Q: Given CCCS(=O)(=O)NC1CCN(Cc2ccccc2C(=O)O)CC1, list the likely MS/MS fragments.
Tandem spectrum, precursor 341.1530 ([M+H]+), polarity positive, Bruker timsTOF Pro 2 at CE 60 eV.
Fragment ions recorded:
[[77.0396:40] <C6H5+>; [79.0551:39] <C6H7+>; [84.0817:2] <C5H10N+>; [91.0548:11] <C7H7+>; [105.0339:2] <C7H5O+>; [107.0496:13] <C7H7O+>; [119.0494:5] <C8H7O+>; [133.0291:11] <C8H5O2+>; [135.0447:100] <C8H7O2+>; [146.0606:14] <C9H8NO+>]
Collision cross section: 181.0
